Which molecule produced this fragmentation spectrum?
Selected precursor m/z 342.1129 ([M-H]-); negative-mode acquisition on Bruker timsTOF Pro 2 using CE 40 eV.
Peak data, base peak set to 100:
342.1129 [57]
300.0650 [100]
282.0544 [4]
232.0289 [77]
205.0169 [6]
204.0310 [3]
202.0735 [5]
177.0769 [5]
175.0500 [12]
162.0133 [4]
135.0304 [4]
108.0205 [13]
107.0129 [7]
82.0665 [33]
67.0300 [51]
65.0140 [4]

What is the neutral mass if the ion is [M-H]-? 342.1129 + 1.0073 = 343.1202 Da.
Accurate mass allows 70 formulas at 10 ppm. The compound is C17H18ClN5O (+0.5 ppm, 11 rings plus double bonds).
Peak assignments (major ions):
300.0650 C14H11ClN5O-, loss of propene (C3H6)
232.0289 C11H7ClN3O-, loss of C6H10N2
175.0500 C7H5N5O-, loss of C10H12Cl
108.0205 C4H2N3O-, loss of C13H15ClN2
67.0300 C3H3N2-, loss of C14H14ClN3O
Which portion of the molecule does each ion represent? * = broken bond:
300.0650 *n1ccc(C(=O)Nc2ccnn2Cc2cccc(Cl)c2)n1
232.0289 *C(=O)Nc1ccnn1Cc1cccc(Cl)c1
175.0500 *n1ccc(C(=O)Nc2ccnn2*)n1
Annotation: c1(NC(=O)c2ccn(C(C)C)n2)ccnn1Cc1cccc(Cl)c1, C17H18ClN5O
